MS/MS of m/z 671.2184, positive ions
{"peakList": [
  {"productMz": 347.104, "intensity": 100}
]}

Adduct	[2M+Na]+
Neutral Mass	324.1144
Formula	C15H20N2O4S
Precursor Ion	C30H40N4NaO8S2+
Fragments	347.104 C15H20N2NaO4S+
Instrument	Bruker timsTOF Pro 2
Collision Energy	20/40/60 eV combined
Ccs	238.7
